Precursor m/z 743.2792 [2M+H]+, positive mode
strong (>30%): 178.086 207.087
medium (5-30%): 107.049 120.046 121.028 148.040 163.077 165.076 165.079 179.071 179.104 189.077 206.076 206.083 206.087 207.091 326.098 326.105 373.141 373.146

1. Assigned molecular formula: C20H21NO6
2. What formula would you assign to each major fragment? 206.083 C11H12NO3+, 179.071 C10H11O3+, 178.086 C10H12NO2+, 163.077 C10H11O2+, 148.040 C8H6NO2+, 121.028 C7H5O2+, 120.046 C7H6NO+, 107.049 C7H7O+
3. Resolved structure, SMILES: CCOC(=O)c1ccc(OCC(=O)Nc2ccc3c(c2)OCCCO3)cc1
4. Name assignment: ethyl 4-{[(3,4-dihydro-2H-1,5-benzodioxepin-7-yl)carbamoyl]methoxy}benzoate
5. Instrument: Bruker timsTOF Pro 2
6. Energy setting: 60 eV
7. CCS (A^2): 280.5
